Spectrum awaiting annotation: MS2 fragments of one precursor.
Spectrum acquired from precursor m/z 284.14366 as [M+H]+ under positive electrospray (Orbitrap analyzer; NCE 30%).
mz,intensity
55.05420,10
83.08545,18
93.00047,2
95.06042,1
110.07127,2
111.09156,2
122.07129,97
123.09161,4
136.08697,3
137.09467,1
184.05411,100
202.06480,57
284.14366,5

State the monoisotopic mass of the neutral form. 283.1354
Which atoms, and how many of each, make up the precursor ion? C13H22N3O2S+
Assigned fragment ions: 202.06480 C7H12N3O2S+, 184.05411 C7H10N3OS+, 122.07129 C6H8N3+, 83.08545 C6H11+, 55.05420 C4H7+
Suggest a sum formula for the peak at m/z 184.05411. C7H10N3OS+
Which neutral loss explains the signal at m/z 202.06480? C6H10
Determine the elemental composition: C13H21N3O2S
Degree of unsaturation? 5
Canonical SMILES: O=S(=O)(CCn1cc(C2CC2)nn1)C1CCCCC1
